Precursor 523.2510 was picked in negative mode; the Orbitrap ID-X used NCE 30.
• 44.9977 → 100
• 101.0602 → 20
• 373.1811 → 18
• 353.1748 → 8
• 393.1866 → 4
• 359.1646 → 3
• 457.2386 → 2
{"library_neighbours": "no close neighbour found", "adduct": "[M+HCOO]-", "neutral_mass": "478.2531", "candidate_formulas": "C27H36F2O5 (-0.6 ppm), C23H32F6N4 (-0.7 ppm), C15H39N6O9P (+2.5 ppm), C21H40FN4O3PS (-3.1 ppm), C18H38N8O3S2 (+4.1 ppm); 88 CHNOPSFCl formulas within 5 ppm", "formula": "C27H36F2O5", "class": "Pregnane steroids", "smiles": "CCCCC(=O)OCC(=O)C1C(C)CC2C3CC(F)C4=CC(=O)C=CC4(C)C3(F)C(O)CC21C", "name": "diflucortolone valerate"}
